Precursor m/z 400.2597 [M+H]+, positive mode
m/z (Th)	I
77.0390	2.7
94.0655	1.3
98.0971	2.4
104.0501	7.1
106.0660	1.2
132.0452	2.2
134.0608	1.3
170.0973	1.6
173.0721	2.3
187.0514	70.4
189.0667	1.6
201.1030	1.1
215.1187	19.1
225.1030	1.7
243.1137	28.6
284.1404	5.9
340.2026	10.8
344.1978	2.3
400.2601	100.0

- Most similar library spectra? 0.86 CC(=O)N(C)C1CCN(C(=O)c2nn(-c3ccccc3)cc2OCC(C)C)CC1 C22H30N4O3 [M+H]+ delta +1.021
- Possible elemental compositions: C23H33N3O3 (+0.6 ppm), C21H35F2N3S (+1.1 ppm), C16H39ClN5O2P (-1.4 ppm), C21H32F3N3O (+6.7 ppm); 46 CHNOPSFCl formulas within 10 ppm
- Predicted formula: C23H33N3O3
- Give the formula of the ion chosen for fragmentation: C23H34N3O3+
- What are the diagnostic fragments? 77.0390 = phenyl
- Anyone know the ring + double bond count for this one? 9
- Which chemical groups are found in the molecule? amide, benzene ring, pyrazole
- Structure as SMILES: CCCOC1CCCN(C(=O)c2nn(-c3ccccc3)cc2OCC(C)C)CC1
- Which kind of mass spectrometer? Bruker timsTOF Pro 2
- Collision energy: stepped 20/40/60 eV
- Collision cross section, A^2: 201.1
